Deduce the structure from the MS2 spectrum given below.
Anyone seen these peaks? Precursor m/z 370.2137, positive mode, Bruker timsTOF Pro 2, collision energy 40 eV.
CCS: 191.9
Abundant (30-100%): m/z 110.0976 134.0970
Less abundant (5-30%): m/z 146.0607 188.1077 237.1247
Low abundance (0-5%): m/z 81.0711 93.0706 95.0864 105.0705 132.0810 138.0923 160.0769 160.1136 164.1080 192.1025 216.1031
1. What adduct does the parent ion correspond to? [M+H]+
2. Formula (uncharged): C21H27N3O3
3. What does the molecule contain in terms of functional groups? amide, lactam, benzene ring, pyrrolidine
4. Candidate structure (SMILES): Cc1cccc(N2CC(C(=O)N3CC4CCCC4C3C(N)=O)CC2=O)c1C
